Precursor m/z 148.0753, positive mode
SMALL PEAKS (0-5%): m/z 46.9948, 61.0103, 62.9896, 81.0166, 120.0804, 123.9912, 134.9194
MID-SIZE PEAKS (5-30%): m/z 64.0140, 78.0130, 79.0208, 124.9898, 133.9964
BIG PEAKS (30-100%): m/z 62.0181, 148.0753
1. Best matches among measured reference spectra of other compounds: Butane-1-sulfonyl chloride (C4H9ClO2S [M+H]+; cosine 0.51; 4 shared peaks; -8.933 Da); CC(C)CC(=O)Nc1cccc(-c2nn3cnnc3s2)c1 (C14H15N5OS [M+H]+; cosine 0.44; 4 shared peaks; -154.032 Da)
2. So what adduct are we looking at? [M+H-H2O]+
3. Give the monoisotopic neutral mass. 165.0790
4. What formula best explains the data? C9H11NO2
5. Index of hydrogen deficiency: 5
6. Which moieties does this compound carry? carboxylic acid
7. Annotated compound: 5,6,7,8-tetrahydroindolizine-1-carboxylic acid
8. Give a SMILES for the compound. O=C(O)c1ccn2c1CCCC2
9. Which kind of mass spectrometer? Orbitrap ID-X
10. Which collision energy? NCE 20
